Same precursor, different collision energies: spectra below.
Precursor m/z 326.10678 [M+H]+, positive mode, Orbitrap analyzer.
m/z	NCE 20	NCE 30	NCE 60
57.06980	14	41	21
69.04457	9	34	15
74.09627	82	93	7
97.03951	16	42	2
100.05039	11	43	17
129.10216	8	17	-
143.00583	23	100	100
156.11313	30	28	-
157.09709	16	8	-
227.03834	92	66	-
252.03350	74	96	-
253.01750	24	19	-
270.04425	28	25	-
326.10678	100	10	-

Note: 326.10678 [C15H18ClFN3O2+] is the top peak at low CE, replaced by 143.00583 [C7H5ClF+] once the energy is high.
Q: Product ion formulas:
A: 270.04425 C11H10ClFN3O2+, 253.01750 C11H7ClFN2O2+, 252.03350 C11H8ClFN3O+, 227.03834 C10H9ClFN2O+, 156.11313 C7H14N3O+, 143.00583 C7H5ClF+, 100.05039 C3H6N3O+, 97.03951 C4H5N2O+
Q: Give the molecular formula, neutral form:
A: C15H17ClFN3O2
Q: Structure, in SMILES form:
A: CCCCNC(=O)Cc1noc(Cc2ccc(F)cc2Cl)n1
